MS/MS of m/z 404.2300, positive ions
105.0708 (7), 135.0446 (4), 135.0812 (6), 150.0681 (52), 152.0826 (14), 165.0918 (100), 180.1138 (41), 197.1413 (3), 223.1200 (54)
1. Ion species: [M+H]+
2. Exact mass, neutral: 403.2220
3. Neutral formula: C20H29N5O4
4. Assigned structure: COc1ccc(OC)c(C(C)NC(=O)NCCCn2nc3n(c2=O)CCCC3)c1
5. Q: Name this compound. 1-[1-(2,5-dimethoxyphenyl)ethyl]-3-(3-{3-oxo-2H,3H,5H,6H,7H,8H-[1,2,4]triazolo[4,3-a]pyridin-2-yl}propyl)urea
6. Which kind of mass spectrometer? Bruker timsTOF Pro 2
7. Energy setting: 40 eV
8. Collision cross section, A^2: 200.8
